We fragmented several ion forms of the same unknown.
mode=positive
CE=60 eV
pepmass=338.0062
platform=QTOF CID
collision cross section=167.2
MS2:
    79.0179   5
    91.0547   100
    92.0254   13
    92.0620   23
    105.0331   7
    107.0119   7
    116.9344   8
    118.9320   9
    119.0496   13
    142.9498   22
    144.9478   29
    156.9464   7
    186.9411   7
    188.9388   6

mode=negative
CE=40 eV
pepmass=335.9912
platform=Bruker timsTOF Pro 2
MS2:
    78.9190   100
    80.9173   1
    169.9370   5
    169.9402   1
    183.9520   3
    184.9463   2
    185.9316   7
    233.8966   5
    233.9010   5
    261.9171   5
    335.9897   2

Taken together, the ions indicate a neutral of 336.9989 from 338.0062 as [M+H]+, 336.9985 from 335.9912 as [M-H]-.
{"formula": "C11H16BrNO4S", "fragments": "from the [M+H]+ precursor, 142.9498 C5H4Br+; 119.0496 C8H7O+; 92.0620 C7H8+; 91.0547 C7H7+", "smiles": "CCOc1cc(S(=O)(=O)NCCCO)ccc1Br"}
